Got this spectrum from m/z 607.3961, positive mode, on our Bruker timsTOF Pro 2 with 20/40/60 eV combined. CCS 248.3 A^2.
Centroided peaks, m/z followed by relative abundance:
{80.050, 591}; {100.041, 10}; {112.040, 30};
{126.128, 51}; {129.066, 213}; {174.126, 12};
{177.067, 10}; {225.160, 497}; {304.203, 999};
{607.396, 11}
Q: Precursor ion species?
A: [2M+H]+
Q: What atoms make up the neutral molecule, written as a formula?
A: C17H25N3O2
Q: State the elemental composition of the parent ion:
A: C34H51N6O4+
Q: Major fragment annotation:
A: 304.203 C17H26N3O2+; 225.160 C12H21N2O2+; 129.066 C5H9N2O2+; 126.128 C8H16N+; 80.050 C5H6N+
Q: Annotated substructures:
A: amide; lactam
Q: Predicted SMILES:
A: O=C(NCc1ccc[nH]1)C1CC(=O)N(C2CCCCCC2)C1
Q: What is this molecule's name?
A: 1-cycloheptyl-5-oxo-N-[(1H-pyrrol-2-yl)methyl]pyrrolidine-3-carboxamide
